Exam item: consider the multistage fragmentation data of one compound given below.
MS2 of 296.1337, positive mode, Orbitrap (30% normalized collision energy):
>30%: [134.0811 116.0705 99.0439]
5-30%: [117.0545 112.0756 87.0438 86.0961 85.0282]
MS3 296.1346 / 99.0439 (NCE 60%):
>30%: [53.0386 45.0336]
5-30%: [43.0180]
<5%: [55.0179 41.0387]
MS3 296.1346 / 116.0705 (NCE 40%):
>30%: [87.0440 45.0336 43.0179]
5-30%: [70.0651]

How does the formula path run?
C11H22NO8+, minus C6H15NO6 gives C5H7O2+
Ion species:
[M+NH4]+
Suggest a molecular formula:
C11H18O8
Class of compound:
Saccharolipids
What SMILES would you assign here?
C=C(CCOC1OC(CO)C(O)C(O)C1O)C(=O)O
Name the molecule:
Securiterpenoside
